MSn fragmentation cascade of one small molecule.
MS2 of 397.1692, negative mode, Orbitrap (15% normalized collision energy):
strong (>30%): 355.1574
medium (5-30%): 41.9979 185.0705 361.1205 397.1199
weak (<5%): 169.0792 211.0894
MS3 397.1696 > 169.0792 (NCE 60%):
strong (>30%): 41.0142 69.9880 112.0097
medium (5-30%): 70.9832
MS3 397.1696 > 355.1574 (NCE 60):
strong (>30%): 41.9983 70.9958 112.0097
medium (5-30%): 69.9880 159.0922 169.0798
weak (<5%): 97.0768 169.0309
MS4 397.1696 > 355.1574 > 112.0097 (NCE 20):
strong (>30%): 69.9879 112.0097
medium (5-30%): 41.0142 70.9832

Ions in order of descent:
C21H25N4O2S- -(C13H12N2O2)-> C8H13N2S-
C21H25N4O2S- -(C2H2O)-> C19H23N4OS- -(C15H19N2O)-> C4H4N2S-
Question: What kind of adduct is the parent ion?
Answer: [M-H]-
Question: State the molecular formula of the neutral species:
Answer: C21H26N4O2S
Question: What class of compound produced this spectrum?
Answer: Indoles and derivatives / Indoles
Question: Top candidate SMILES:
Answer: CC(=O)N(CC(C)C)c1nc(C)c(C(=O)NCCc2c[nH]c3ccccc23)s1
